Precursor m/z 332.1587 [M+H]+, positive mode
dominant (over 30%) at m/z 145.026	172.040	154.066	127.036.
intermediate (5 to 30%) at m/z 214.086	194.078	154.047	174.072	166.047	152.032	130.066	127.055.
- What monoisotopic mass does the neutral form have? 331.1508
- Deduce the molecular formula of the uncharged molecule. C15H20F3N3O2
- Assign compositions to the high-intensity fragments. 145.026 C7H4F3+, 130.066 C9H8N+, 127.036 C7H5F2+
- In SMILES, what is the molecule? CC(O)CNC(=O)NC1CCN(c2ccccc2C(F)(F)F)C1
- Instrument: Bruker timsTOF Pro 2
- Which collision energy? 60 eV
- Collision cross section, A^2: 170.2
